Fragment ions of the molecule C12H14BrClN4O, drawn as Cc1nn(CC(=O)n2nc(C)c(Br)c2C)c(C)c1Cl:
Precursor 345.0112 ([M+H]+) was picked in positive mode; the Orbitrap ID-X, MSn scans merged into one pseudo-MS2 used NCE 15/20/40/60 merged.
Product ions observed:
m/z|Int.|Ion
174.9866|36|C5H8BrN2+
171.0319|61|C7H8ClN2O+
143.0370|100|C6H8ClN2+
116.0260|23|
96.0681|15|C5H8N2+
95.0602|19|C5H7N2+
81.0572|26|
80.0493|31|C5H6N+
